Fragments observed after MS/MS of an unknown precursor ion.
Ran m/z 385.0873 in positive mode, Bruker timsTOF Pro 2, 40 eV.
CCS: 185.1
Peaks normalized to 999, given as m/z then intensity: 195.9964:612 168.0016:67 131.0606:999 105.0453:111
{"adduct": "[M+H]+", "formula": "C19H14ClFN4O2", "smiles": "Cc1onc(-c2c(F)cccc2Cl)c1C(=O)NCc1cn2ccccc2n1"}
